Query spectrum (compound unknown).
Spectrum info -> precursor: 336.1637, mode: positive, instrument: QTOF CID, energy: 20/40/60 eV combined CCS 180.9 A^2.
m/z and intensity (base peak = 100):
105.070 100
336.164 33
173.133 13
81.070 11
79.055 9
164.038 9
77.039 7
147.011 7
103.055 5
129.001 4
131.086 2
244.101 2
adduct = [M+H]+
formula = C18H25NO3S
name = N-{[1-(3-methylphenyl)cyclopentyl]methyl}-1,1-dioxo-1lambda6-thiolane-3-carboxamide
smiles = Cc1cccc(C2(CNC(=O)C3CCS(=O)(=O)C3)CCCC2)c1
